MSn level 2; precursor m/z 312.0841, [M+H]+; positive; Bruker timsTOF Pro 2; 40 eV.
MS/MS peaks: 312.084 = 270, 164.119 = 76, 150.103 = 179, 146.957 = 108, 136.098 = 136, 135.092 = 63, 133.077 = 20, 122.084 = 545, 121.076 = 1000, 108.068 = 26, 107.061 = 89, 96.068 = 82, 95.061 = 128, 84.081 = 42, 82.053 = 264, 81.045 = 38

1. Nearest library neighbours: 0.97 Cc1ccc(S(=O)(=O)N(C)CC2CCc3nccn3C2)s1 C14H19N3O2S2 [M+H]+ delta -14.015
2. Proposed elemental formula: C13H17N3O2S2
3. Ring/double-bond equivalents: 7
4. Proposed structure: c1ccsc1S(=O)(=O)N(C)CC1CCc2nccn2C1
